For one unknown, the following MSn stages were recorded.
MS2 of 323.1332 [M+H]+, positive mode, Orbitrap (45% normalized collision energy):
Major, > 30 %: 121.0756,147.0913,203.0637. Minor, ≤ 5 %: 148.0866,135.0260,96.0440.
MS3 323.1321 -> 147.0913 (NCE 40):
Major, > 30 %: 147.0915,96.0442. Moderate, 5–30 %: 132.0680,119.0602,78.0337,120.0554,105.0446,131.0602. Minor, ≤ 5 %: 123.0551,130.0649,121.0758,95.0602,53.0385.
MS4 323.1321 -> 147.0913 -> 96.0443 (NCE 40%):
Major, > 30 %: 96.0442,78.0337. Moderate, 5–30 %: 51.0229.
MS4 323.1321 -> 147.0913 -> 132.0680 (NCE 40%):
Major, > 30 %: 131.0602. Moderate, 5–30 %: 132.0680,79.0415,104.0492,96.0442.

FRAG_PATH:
C18H19N4S+ -(C9H8N2S)-> C9H11N2+ -(CH3)-> C8H8N2+
Q: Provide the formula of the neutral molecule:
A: C18H18N4S
Q: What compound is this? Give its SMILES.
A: c1(-c2ccccc2)csc(N2CCN(c3ccccn3)CC2)n1
